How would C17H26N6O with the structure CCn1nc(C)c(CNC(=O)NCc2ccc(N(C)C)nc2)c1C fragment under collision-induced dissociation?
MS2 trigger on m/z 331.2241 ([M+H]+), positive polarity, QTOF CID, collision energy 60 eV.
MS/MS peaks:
over 30%:
109.0764 [C6H9N2+]	121.0767 [C7H9N2+]	135.0925 [C8H11N2+]	137.1080 [C8H13N2+]	178.0986 [C9H12N3O+]
5 to 30%:
68.0502	93.0562 [C6H7N+]	94.0673 [C6H8N+]	97.0766 [C5H9N2+]	106.0531 [C6H6N2+]	108.0684 [C6H8N2+]	123.0929 [C7H11N2+]	125.1088 [C7H13N2+]	135.0548 [C7H7N2O+]	163.0758	176.0827 [C9H10N3O+]
